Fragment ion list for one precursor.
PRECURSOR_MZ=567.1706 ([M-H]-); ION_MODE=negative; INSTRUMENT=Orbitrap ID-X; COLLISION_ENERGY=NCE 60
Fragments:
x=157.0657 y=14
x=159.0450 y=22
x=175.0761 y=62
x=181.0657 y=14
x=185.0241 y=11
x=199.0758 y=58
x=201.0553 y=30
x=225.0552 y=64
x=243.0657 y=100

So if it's [M-H]-, the molecule itself is 567.1706 + 1.0073 = 568.1779 Da.
344 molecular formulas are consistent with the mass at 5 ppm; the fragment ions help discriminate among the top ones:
C23H24N10O8 0.0 ppm, 100%
C27H33FO10S +0.1 ppm, 100%
C31H28N4O5S -0.3 ppm, 100%
C25H27F3N4O8 -0.4 ppm, 100%
C26H32O14 -2.3 ppm, 100%
Candidate C26H32O14 preferred (-2.3 ppm, RDBE 11); candidates such as C23H24N10O8 achieve the same coverage only with more heteroatom kinds.
So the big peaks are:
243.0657 C14H11O4-, loss of C12H20O10
225.0552 C14H9O3-, loss of C12H22O11
201.0553 C12H9O3-, loss of C14H22O11
199.0758 C13H11O2-, loss of C13H20O12
185.0241 C11H5O3-, loss of C15H26O11
181.0657 C13H9O-, loss of C13H22O13
159.0450 C10H7O2-, loss of C16H24O12
Each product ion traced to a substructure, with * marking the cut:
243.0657 *Oc1cc(O)cc(C=Cc2ccc(O*)cc2O)c1
The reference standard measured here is Mulberroside A, C26H32O14, OCC1OC(Oc2cc(O)cc(C=Cc3ccc(OC4OC(CO)C(O)C(O)C4O)cc3O)c2)C(O)C(O)C1O.
Biosynthetic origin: Shikimates and Phenylpropanoids; Stilbenoids; Monomeric stilbenes
Usual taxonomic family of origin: Moraceae
